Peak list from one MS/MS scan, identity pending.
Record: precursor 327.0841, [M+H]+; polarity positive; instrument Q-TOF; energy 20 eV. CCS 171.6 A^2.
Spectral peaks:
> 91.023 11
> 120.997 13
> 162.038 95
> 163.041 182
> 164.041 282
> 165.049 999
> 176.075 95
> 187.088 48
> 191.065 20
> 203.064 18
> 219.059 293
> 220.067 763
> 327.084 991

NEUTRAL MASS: 326.0759
PRECURSOR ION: C14H19N2O3S2+
FORMULA: C14H18N2O3S2
SMILES: CCCS(=O)(=O)C(C)C(=O)N(C)c1nc2ccccc2s1
